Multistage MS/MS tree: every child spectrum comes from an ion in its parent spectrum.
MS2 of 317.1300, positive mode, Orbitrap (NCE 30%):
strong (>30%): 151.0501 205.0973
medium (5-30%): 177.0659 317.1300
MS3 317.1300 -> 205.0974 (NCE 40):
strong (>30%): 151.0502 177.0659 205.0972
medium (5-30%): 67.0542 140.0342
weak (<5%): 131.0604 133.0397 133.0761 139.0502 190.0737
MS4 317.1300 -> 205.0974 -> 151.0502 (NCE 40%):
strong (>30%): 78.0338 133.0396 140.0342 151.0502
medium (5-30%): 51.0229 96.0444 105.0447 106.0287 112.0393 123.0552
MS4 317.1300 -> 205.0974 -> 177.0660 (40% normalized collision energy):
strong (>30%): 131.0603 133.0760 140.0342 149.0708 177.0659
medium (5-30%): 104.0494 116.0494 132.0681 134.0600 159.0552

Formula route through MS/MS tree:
C17H18FN2O3+ -(C6H5FO)-> C11H13N2O2+ -(C4H6)-> C7H7N2O2+
C17H18FN2O3+ -(C6H5FO)-> C11H13N2O2+ -(C2H4)-> C9H9N2O2+
Adduct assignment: [M+H]+. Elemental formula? C17H17FN2O3. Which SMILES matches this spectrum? c1(OC2CCN(c3ccc(C(=O)O)cn3)CC2)ccc(F)cc1.
